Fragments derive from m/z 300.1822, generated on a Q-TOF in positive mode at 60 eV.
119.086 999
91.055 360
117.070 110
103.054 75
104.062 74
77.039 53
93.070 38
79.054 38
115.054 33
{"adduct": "[M+H]+", "neutral_mass": "299.1746", "candidate_formulas": "C8H23ClFN9 (+0.1 ppm), C16H21N5O (+1.0 ppm), C13H22FN5O2 (-2.8 ppm), C11H27FN3O3P (-8.3 ppm); 16 CHNOPSFCl formulas within 10 ppm", "formula": "C16H21N5O", "smiles": "Cc1ccc(C)c(CN(C)Cc2nnc3n2CCNC3=O)c1", "name": "3-({[(2,5-dimethylphenyl)methyl](methyl)amino}methyl)-5H,6H,7H,8H-[1,2,4]triazolo[4,3-a]pyrazin-8-one"}
